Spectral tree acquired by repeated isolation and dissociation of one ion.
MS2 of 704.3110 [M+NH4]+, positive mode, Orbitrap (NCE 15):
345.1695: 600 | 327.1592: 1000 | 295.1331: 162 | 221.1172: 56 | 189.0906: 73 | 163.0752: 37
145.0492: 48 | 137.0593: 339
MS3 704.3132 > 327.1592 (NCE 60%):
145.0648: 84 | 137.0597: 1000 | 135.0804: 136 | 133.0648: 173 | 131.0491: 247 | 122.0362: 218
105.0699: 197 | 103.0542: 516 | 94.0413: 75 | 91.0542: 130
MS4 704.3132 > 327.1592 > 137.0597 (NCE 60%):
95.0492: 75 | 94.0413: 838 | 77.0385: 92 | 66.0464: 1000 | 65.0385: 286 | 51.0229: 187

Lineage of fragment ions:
C32H50NO16+ -(C12H27NO12)-> C20H23O4+ -(C12H14O2)-> C8H9O2+
Formula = C32H46O16
Smiles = COc1cc(CC(COC2OC(CO)C(O)C(O)C2O)C(COC2OC(CO)C(O)C(O)C2O)Cc2ccc(O)c(OC)c2)ccc1O
Name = Secoisolariciresinol diglucoside
